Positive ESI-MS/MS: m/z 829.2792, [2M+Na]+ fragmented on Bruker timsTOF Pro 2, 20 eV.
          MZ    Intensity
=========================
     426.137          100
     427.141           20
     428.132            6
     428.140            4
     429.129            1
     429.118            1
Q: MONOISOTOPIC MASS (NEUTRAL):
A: 403.1467
Q: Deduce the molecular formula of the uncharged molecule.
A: C22H21N5OS
